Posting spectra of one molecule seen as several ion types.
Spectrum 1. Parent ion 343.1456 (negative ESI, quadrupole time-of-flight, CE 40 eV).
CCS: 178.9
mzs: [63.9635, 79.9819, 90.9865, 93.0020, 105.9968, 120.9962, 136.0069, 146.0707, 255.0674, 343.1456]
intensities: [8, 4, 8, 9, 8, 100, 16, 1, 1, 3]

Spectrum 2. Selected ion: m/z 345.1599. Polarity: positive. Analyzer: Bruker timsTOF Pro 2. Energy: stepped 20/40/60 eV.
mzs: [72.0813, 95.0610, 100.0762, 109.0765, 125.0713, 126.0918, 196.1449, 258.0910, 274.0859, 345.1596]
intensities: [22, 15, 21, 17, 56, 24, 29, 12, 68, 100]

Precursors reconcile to 344.1529 from 343.1456 as [M-H]-; 344.1526 from 345.1599 as [M+H]+.
Q: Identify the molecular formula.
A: C14H24N4O4S
Q: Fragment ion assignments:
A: from the [M-H]- precursor, 136.0069 C3H6NO3S-; 120.9962 C3H5O3S-; 105.9968 C2H4NO2S-; 93.0020 C2H5O2S-; 63.9635 O2S-
Q: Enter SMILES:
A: CCN1CCOC(CNS(=O)(=O)C2COC2)C1c1ccnn1C
